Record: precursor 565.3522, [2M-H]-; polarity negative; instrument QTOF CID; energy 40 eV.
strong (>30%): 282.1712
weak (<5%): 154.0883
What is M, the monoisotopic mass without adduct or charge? 283.1784
Neutral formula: C15H25NO4
Annotate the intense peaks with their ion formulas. 282.1712 C15H24NO4-, 154.0883 C8H12NO2-
Molecular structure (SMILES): C(C)C(CC)(CNC(=O)C12CCCC1OCC2)C(=O)O
